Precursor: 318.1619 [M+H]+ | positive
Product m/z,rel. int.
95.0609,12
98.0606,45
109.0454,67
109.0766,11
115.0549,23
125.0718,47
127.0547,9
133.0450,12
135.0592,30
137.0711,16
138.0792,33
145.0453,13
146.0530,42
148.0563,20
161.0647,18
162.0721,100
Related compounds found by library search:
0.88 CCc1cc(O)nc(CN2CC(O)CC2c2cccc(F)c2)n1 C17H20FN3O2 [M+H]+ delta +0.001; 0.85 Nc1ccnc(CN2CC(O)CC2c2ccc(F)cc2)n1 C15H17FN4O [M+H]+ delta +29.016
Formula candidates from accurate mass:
C10H20FN9S (-0.1 ppm), C18H24NO2P (+0.5 ppm), C17H20FN3O2 (+2.1 ppm); 29 CHNOPSFCl formulas within 10 ppm
Provide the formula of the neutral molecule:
C17H20FN3O2
Peak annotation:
162.0721 C10H9FN+; 161.0647 C10H8FN+; 148.0563 C9H7FN+; 146.0530 C10H7F+; 138.0792 C7H10N2O+; 135.0592 C9H8F+; 109.0454 C7H6F+; 98.0606 C5H8NO+
SMILES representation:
CCc1cc(O)nc(CN2CC(O)CC2c2ccc(F)cc2)n1
Which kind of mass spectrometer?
Bruker timsTOF Pro 2
CE:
60 eV
Collision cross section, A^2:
171.8
